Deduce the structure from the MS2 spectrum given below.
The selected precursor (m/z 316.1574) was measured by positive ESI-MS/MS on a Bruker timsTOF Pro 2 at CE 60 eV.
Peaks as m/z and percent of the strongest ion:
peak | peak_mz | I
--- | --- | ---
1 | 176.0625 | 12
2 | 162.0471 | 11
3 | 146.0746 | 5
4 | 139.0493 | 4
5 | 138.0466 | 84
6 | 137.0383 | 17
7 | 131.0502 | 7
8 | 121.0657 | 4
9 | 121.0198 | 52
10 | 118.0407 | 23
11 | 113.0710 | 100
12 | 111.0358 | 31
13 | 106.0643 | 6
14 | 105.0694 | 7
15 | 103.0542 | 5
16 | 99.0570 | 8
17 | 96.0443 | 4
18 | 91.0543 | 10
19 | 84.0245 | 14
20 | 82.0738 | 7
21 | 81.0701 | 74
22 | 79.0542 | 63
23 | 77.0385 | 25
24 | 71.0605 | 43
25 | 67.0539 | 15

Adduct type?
[M+H]+
Empirical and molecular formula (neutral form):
C16H18FN5O
SMILES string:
C(c1nnc(CC)o1)C1CCC(Nc2ncc(C#N)cc2F)C1
What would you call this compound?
6-{[(1S,3R)-3-[(5-ethyl-1,3,4-oxadiazol-2-yl)methyl]cyclopentyl]amino}-5-fluoropyridine-3-carbonitrile
